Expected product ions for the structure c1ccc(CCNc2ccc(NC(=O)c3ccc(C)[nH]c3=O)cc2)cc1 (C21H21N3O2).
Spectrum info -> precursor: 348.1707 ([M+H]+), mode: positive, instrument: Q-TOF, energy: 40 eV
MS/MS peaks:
136.040 100 C7H6NO2+
105.070 57 C8H9+
108.068 53 C6H8N2+
226.098 20 C13H12N3O+
243.101 19 C13H13N3O2+
330.161 14 C21H20N3O+
238.098 11 C14H12N3O+
239.105 8
108.045 7 C6H6NO+
103.055 6 C8H7+
79.054 5 C6H7+
210.079 5 C13H10N2O+
121.076 4 C7H9N2+
77.039 4 C6H5+
256.108 3 C14H14N3O2+
225.090 2
213.139 2 C14H17N2+
80.050 2 C5H6N+
